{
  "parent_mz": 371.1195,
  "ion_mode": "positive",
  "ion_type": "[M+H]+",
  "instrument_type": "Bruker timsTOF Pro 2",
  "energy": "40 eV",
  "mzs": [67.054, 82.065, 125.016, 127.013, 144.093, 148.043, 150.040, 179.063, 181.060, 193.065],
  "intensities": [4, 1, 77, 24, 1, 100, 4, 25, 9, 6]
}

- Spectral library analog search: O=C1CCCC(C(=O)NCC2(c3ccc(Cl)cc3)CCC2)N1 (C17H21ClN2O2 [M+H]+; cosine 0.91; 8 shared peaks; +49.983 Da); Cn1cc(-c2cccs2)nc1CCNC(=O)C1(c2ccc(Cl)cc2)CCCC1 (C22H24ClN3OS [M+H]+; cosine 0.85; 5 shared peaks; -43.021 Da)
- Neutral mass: 370.1118
- Possible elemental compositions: C17H23ClN2O3S (+1.2 ppm), C20H16F2N2O3 (-1.8 ppm), C10H19F5N4O3S (+6.5 ppm); 128 CHNOPSFCl formulas within 10 ppm
- What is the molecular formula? C17H23ClN2O3S
- Annotated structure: O=C(CN1CCS(=O)(=O)CC1)NC1(c2cccc(Cl)c2)CCCC1
